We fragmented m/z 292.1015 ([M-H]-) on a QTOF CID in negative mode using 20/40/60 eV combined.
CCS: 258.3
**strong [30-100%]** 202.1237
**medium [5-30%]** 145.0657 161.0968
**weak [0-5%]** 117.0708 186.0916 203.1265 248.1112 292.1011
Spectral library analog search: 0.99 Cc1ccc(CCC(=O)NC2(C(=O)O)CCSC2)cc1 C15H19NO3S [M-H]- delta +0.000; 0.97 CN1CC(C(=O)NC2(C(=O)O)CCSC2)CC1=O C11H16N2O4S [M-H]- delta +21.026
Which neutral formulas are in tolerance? C15H19NO3S (+0.7 ppm), C15H17ClFN3 (-2.5 ppm), C10H19F4NO2S (+5.2 ppm), C7H18ClF2N5O3 (+7.3 ppm); 27 CHNOPSFCl formulas within 10 ppm
Q: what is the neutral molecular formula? C15H19NO3S
Formula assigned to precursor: C15H18NO3S-
MS2 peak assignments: 248.1112 C14H18NOS-, 202.1237 C13H16NO-, 145.0657 C10H9O-
What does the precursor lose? CO2 (carbon dioxide) to 248.1112
Structure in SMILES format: Cc1cccc(CCC(=O)NC2(C(=O)O)CCSC2)c1
